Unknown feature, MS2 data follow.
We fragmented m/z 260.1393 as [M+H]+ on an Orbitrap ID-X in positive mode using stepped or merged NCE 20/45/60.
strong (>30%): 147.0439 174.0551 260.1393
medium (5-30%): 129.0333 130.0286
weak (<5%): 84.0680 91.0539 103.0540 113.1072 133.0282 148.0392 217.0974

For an [M+H]+ ion, the uncharged species has mass 260.1393 - 1.0073 = 259.1320 Da.
Candidates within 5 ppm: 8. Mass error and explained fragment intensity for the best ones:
C14H17N3O2 -0.2 ppm, 100%
C6H19ClFN7O -1.3 ppm, 60%
C7H17N9S -2.9 ppm, 54%
C9H20F3N3S -3.8 ppm, 54%
Most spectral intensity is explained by C14H17N3O2; it sits at -0.2 ppm with RDBE 8.
Assign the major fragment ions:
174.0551 C10H8NO2+, loss of C4H10N2
130.0286 C8H4NO+, loss of C6H14N2O
129.0333 C9H5O+, loss of C5H13N3O
For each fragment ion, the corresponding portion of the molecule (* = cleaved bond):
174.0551 *CCN1C(=O)c2ccccc2C1=O
The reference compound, O=C1c2ccccc2C(=O)N1CCN1CCNCC1, has the formula C14H17N3O2.
